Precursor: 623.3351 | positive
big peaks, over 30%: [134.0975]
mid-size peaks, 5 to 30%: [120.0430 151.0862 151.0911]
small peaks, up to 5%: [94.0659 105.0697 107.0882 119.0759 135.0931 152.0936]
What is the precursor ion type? [2M+H]+
Molecular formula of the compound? C18H21N3O2
Deduced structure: CNC(=O)c1ccc(NC(=O)CNc2cccc(C)c2C)cc1
Which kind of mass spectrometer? Bruker timsTOF Pro 2
Energy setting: 60 eV
CCS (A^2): 255.6
